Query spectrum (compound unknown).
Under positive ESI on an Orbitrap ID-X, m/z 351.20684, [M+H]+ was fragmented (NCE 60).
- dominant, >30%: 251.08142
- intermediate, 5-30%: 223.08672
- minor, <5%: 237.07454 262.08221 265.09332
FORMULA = C22H26N2O2
GROUPS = ketone, aniline nitrogen, benzene ring
SMILES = CCCCNc1ccc(NCCCC)c2c1C(=O)c1ccccc1C2=O
NAME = Solvent blue 35
